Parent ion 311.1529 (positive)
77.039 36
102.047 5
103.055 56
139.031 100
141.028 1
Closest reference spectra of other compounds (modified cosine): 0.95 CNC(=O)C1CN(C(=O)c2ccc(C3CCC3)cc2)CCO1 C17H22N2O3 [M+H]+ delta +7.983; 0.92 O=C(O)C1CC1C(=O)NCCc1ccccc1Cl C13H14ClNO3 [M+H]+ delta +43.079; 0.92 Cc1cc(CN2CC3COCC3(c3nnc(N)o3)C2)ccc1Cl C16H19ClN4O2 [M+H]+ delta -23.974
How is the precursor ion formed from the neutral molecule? [M+H]+
Which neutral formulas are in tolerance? C16H23ClN2O2 (+2.6 ppm), C11H23FN4O3S (-6.0 ppm), C9H20ClFN8O (+7.6 ppm); 30 CHNOPSFCl formulas within 10 ppm
What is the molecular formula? C16H23ClN2O2
Key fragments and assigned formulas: 139.031 C8H8Cl+; 103.055 C8H7+; 102.047 C8H6+; 77.039 C6H5+
Proposed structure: Cc1ccc(CNC(CC(N)=O)C2CCOCC2)cc1Cl
Which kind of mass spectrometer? Bruker timsTOF Pro 2
Energy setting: 60 eV
Collision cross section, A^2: 175.3
